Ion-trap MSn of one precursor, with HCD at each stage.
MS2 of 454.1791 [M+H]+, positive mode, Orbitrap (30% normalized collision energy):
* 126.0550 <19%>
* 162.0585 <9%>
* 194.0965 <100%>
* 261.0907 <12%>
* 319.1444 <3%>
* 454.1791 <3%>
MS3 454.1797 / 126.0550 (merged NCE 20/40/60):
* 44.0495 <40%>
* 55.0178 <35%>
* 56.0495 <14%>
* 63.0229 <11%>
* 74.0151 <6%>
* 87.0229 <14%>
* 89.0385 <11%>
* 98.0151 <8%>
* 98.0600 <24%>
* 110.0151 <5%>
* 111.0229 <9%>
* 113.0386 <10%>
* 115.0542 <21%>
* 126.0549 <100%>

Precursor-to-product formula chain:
C24H28N3O4S+, minus C18H20N2O2S gives C6H8NO2+
1. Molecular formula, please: C24H27N3O4S
2. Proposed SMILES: O=C(NCCN1CCS(=O)(=O)CC1)C1CC(=O)N(c2ccc3c(c2)Cc2ccccc2-3)C1
